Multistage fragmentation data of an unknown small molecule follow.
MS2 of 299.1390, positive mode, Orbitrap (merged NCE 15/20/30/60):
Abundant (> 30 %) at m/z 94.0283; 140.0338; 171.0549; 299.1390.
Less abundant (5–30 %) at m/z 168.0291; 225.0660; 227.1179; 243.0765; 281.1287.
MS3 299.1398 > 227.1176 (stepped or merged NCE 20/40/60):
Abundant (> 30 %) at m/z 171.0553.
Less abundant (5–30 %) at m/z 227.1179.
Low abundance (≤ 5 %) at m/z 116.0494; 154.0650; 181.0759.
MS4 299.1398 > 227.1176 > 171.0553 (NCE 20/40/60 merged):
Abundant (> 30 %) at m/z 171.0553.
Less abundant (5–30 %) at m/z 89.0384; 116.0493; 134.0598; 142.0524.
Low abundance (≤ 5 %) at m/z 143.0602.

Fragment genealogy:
C17H19N2O3+ -(C3H4O2)-> C14H15N2O+ -(C4H8)-> C10H7N2O+
- Ion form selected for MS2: [M+H]+
- what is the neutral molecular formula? C17H18N2O3
- Putative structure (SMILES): CCCCN(C(=O)c1cccc(C(=O)O)n1)c1ccccc1
